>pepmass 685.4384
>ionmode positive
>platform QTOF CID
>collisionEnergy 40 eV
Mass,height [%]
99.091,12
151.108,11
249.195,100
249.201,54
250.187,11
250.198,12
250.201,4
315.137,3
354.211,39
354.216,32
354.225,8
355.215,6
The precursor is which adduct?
[2M+Na]+
What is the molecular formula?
C19H29N3O2
PRECURSOR_FORMULA:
C38H58N6NaO4+
Structure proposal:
CC(C)=CC1C(C(=O)N2CCN(Cc3cc(C)on3)CC2)C1(C)C
